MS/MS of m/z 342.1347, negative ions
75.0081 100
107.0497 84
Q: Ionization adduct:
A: [M-H]-
Q: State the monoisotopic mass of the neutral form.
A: 343.1420
Q: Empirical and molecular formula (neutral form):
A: C19H21NO5
Q: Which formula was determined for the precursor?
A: C19H20NO5-
Q: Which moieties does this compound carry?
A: amide, alcohol, benzene ring
Q: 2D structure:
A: Cc1ccccc1OCC(=O)NCC(C)(O)c1ccc2c(c1)OCO2
Q: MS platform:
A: Orbitrap ID-X
Q: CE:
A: stepped or merged NCE 20/30/60
